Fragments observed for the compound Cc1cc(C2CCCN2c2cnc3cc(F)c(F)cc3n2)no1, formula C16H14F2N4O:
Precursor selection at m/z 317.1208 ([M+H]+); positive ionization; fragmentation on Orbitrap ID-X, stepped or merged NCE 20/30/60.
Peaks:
136.0756 4 C8H10NO+
137.0707 2 C7H9N2O+
165.0259 11 C8H3F2N2+
167.0415 3 C8H5F2N2+
183.0364 17
205.0572 4 C11H7F2N2+
206.0525 4 C10H6F2N3+
217.0573 5 C12H7F2N2+
219.0604 6
232.0683 3 C12H8F2N3+
234.0838 100 C12H10F2N3+
317.1210 41 C16H15F2N4O+
